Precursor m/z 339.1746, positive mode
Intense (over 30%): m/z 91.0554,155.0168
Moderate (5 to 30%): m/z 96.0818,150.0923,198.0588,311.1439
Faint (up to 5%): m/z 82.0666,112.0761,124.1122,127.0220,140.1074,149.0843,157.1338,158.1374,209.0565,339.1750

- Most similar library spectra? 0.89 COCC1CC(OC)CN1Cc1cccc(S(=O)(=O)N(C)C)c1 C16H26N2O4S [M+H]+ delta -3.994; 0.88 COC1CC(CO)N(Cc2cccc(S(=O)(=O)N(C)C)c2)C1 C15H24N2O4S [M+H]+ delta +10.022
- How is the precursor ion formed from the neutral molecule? [M+H]+
- Suggest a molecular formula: C17H26N2O3S
- Major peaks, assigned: 198.0588 C9H12NO2S+; 155.0168 C7H7O2S+; 91.0554 C7H7+
- Number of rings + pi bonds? 6
- Elucidated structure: CC1CN(Cc2cccc(S(=O)(=O)N(C)C)c2)CC2(CCC2)O1
- Which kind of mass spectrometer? Bruker timsTOF Pro 2
- Energy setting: 40 eV
- Collision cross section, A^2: 184.2
